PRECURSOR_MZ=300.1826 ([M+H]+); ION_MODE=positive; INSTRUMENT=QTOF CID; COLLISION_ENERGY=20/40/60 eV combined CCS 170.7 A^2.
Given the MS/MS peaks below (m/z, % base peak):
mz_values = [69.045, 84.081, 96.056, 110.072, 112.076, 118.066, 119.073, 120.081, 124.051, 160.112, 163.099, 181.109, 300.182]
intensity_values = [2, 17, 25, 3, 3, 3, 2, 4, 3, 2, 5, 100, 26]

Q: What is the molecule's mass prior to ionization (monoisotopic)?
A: 299.1746
Q: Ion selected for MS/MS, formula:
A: C16H22N5O+
Q: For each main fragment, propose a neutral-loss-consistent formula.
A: 181.109 C8H13N4O+; 163.099 C8H11N4+; 120.081 C8H10N+; 118.066 C8H8N+; 112.076 C6H10NO+; 96.056 C4H6N3+; 84.081 C5H10N+
Q: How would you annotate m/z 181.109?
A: C8H13N4O+
Q: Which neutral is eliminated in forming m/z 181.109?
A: C8H9N
Q: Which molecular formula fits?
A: C16H21N5O
Q: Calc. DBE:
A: 9
Q: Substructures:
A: amide; aniline nitrogen; benzene ring
Q: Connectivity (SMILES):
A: c1ccc2c(c1)N(C(C)CNC(=O)C(C)n1cncn1)CC2
Q: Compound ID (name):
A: N-[2-(2,3-dihydro-1H-indol-1-yl)propyl]-2-(1H-1,2,4-triazol-1-yl)propanamide
